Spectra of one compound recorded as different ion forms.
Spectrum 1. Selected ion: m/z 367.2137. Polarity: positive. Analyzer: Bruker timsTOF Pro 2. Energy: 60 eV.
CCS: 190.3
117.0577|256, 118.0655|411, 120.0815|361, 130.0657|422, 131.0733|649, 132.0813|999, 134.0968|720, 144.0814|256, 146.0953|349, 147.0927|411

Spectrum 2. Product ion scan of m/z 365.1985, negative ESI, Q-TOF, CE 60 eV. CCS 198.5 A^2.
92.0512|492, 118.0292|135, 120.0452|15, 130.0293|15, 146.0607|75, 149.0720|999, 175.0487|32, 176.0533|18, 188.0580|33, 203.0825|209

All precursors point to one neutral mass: 366.2064 from 367.2137 as [M+H]+, 366.2058 from 365.1985 as [M-H]-.
Question: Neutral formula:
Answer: C21H26N4O2
Question: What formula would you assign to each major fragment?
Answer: from the [M+H]+ precursor, 134.0968 C9H12N+, 132.0813 C9H10N+, 131.0733 C9H9N+, 130.0657 C9H8N+, 118.0655 C8H8N+
Question: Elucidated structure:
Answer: C(=O)(Nc1cccc(C(=O)NC)c1)C(C)N1CCN(C)c2ccccc2C1
Question: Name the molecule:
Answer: N-methyl-3-[2-(1-methyl-2,3,4,5-tetrahydro-1H-1,4-benzodiazepin-4-yl)propanamido]benzamide
